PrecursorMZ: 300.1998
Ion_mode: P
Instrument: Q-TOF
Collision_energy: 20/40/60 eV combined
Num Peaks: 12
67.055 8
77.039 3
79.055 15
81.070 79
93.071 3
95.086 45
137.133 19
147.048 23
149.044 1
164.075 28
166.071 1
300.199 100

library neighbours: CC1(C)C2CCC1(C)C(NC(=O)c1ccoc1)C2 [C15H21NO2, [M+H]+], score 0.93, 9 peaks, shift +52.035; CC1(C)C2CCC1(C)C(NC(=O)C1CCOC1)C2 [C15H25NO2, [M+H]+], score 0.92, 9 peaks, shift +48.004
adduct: [M+H]+
neutral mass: 299.1919
formula: C16H29NO2S
precursor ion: C16H30NO2S+
fragments: 164.075 C6H14NO2S+; 147.048 C6H11O2S+; 137.133 C10H17+; 95.086 C7H11+; 81.070 C6H9+; 79.055 C6H7+; 77.039 C6H5+; 67.055 C5H7+
smiles: O=S1(=O)CCC(CNC2CCCC23CCCCC3)CC1
name: 4-[({spiro[4.5]decan-1-yl}amino)methyl]-1lambda6-thiane-1,1-dione
